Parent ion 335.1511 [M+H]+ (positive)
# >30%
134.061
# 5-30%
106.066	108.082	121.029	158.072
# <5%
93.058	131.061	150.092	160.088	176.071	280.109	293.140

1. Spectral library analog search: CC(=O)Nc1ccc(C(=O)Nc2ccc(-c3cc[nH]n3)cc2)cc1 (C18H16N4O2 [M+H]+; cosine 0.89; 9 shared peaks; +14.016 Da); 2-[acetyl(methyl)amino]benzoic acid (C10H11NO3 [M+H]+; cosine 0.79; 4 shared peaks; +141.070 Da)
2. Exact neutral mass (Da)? 334.1430
3. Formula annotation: C19H18N4O2
4. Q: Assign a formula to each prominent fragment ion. 293.140 C17H17N4O+, 176.071 C10H10NO2+, 160.088 C9H10N3+, 158.072 C9H8N3+, 150.092 C9H12NO+, 134.061 C8H8NO+, 108.082 C7H10N+, 106.066 C7H8N+
5. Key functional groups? amide; benzene ring; pyrazole
6. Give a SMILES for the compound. CC(=O)N(C)c1ccc(C(=O)Nc2ccc(-c3cc[nH]n3)cc2)cc1
7. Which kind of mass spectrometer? Bruker timsTOF Pro 2
8. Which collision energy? 40 eV
9. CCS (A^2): 175.5
